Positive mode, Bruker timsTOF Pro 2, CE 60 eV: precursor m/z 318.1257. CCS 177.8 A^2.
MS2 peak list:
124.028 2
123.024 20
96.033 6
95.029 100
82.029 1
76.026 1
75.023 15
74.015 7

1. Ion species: [M+H]+
2. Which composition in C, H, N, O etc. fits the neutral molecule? C16H16FN3O3
3. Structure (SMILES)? Cc1cc(C(=O)N2CCN(C(=O)c3cccc(F)c3)CC2)on1
